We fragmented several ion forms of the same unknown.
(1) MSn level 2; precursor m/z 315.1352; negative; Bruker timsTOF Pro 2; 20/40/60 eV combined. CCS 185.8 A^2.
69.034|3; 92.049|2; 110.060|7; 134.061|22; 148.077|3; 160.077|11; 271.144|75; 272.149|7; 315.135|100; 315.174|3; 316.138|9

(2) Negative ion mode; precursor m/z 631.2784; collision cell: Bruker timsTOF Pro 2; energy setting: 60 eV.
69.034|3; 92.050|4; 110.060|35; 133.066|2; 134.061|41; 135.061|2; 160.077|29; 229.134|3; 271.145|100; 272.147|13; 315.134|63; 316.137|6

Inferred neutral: 316.1425 from 315.1352 as [M-H]-, 316.1428 from 631.2784 as [2M-H]-
1. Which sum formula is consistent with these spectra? C17H20N2O4
2. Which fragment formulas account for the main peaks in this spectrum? from the [2M-H]- precursor, 315.134 C17H19N2O4-; 271.145 C16H19N2O2-; 160.077 C10H10NO-; 134.061 C8H8NO-; 110.060 C6H8NO-
3. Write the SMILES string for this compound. OC(=O)c1cc(C)cc(C(=O)NC(C)Cc2c(C)noc2C)c1
4. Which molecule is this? 3-{[1-(3,5-dimethyl-1,2-oxazol-4-yl)propan-2-yl]carbamoyl}-5-methylbenzoic acid
